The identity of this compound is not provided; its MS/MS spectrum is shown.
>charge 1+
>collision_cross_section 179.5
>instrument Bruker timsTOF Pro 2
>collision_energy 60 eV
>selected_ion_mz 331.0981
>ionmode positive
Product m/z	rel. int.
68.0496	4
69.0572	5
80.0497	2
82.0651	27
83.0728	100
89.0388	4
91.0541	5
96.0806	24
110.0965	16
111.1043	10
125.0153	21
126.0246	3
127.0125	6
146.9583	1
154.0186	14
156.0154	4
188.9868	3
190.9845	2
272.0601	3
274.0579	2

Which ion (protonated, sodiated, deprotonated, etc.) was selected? [M+H]+
What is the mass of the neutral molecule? 330.0902
Deduce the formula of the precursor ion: C15H21Cl2N2O2+
Formula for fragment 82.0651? C5H8N+
Which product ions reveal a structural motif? 125.0153 = chlorobenzyl
Assigned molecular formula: C15H20Cl2N2O2
Structure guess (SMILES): CNC(=O)C1CCCCN1CCOc1cc(Cl)cc(Cl)c1
